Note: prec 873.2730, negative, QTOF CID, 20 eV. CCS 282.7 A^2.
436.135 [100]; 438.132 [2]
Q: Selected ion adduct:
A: [2M-H]-
Q: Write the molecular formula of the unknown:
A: C23H23N3O4S
